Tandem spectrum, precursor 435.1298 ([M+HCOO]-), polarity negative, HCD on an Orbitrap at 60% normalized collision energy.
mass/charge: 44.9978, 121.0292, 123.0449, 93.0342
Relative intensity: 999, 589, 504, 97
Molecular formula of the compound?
C20H22O8
Which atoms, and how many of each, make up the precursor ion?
C21H23O10-
Classification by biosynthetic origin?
Shikimates and Phenylpropanoids / Phenolic acids (C6-C1) / Simple phenolic acids
Inferred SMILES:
O=C(OCC1OC(Oc2ccccc2CO)C(O)C(O)C1O)c1ccccc1
What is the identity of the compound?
Populin
Family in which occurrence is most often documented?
Salicaceae
